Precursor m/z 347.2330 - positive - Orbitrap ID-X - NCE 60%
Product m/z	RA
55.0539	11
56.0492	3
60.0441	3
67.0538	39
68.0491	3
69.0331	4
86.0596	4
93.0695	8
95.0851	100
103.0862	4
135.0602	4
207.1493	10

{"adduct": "[M+H]+", "candidate_formulas": "C20H30N2O3 (+0.2 ppm), C15H30F4N2O2 (+4.0 ppm), C18H35O4P (-4.5 ppm); 10 CHNOPSFCl formulas within 5 ppm", "formula": "C20H30N2O3", "smiles": "O=C(NC1COCC1NC(=O)C1CCC=CCC1)C1CCC=CCC1"}
